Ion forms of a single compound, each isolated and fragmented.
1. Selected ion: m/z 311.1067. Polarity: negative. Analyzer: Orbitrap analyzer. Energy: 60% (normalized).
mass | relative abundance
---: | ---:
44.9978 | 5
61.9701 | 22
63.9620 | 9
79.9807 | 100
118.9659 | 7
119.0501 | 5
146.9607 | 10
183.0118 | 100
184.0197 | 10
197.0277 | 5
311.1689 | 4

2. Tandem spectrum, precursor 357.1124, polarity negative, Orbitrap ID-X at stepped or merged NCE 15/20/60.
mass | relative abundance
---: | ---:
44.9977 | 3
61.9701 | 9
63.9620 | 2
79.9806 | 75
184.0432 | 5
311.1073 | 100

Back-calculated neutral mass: 312.1140 from 311.1067 as [M-H]-, 312.1142 from 357.1124 as [M+HCOO]-.
- What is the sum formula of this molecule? C14H20N2O4S
- Identify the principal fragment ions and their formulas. from the [M-H]- precursor, 197.0277 C9H9O3S-, 183.0118 C8H7O3S-, 79.9807 H2NO2S-, 63.9620 O2S-, 61.9701 NOS-
- Report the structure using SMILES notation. Cc1cc(S(N)(=O)=O)cc(C(=O)NCC2CCCO2)c1C
